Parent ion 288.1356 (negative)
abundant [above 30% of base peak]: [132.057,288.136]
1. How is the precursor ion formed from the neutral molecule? [M-H]-
2. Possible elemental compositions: C15H19N3O3 (+0.8 ppm), C12H23ClF3NO (+2.9 ppm), C10H19F4N3O2 (+5.3 ppm); 19 CHNOPSFCl formulas within 10 ppm
3. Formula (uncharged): C15H19N3O3
4. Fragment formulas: 132.057 C7H6N3-
5. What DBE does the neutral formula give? 8
6. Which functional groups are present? carboxylic acid, nitrile, pyridine
7. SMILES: Cc1nc(NCC(C(=O)O)C2CCOCC2)ccc1C#N
8. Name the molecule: 3-[(5-cyano-6-methylpyridin-2-yl)amino]-2-(oxan-4-yl)propanoic acid
9. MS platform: Bruker timsTOF Pro 2
10. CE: 20 eV
11. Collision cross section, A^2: 174.0
